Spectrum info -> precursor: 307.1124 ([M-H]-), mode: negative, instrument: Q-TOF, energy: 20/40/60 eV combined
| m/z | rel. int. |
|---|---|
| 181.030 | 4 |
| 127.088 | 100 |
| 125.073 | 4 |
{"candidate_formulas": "C15H20N2O3S (+0.7 ppm), C15H18ClFN4 (-2.4 ppm), C12H21FN2O4S (-3.0 ppm), C15H17FN2O4 (+7.9 ppm), C8H20F3N4O3P (-9.2 ppm); 43 CHNOPSFCl formulas within 10 ppm", "formula": "C15H20N2O3S", "fragments": "127.088 C6H11N2O-; 125.073 C6H9N2O-", "smiles": "CC(=O)NC1CCN(S(=O)(=O)C2CC2c2ccccc2)C1"}
